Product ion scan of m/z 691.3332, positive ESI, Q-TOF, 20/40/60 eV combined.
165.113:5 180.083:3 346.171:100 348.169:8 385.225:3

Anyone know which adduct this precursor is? [2M+H]+. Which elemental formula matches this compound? C17H23N5OS. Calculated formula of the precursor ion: C34H47N10O2S2+. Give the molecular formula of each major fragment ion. 346.171 C17H24N5OS+; 165.113 C8H13N4+. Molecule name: 2-{3-ethyl-5H,6H,7H,8H-[1,2,4]triazolo[4,3-a]pyrazin-7-yl}-1-[2-(thiophen-2-yl)pyrrolidin-1-yl]ethan-1-one. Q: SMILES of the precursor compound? c1(C2CCCN2C(=O)CN2CCn3c(CC)nnc3C2)cccs1.
